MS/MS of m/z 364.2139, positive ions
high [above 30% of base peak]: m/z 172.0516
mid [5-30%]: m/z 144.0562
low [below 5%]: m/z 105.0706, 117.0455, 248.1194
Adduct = [M+H]+
Neutral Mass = 363.2059
Formula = C21H25N5O
Precursor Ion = C21H26N5O+
Fragments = 172.0516 C9H6N3O+, 144.0562 C8H6N3+
Smiles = CC(C)N(C)Cc1ccccc1CNC(=O)c1ccc(-c2ncn[nH]2)cc1
Instrument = Bruker timsTOF Pro 2
Collision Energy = 40 eV
Ccs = 193.9
